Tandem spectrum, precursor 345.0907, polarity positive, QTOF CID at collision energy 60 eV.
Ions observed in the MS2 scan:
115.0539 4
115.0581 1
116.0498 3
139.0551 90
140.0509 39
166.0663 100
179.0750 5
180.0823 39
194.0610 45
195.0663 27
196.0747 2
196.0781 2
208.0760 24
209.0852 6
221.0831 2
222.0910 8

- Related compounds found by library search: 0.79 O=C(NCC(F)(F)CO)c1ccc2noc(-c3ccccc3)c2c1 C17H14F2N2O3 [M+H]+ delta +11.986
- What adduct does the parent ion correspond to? [M+H]+
- Molecule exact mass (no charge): 344.0831
- Formulas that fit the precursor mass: C10H16N8O2S2 (-1.0 ppm), C17H16N2O4S (+1.0 ppm), C16H18ClFO5 (+2.2 ppm); 102 CHNOPSFCl formulas within 10 ppm
- Provide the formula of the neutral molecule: C17H16N2O4S
- Major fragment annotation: 194.0610 C13H8NO+, 180.0823 C13H10N+, 166.0663 C12H8N+
- Mass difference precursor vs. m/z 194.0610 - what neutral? C4H9NO3S
- Groups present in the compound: amide, sulfone, benzene ring
- Name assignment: N-(2-methanesulfonylethyl)-3-phenyl-2,1-benzoxazole-5-carboxamide
- Assigned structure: CS(=O)(=O)CCNC(=O)c1ccc2noc(-c3ccccc3)c2c1
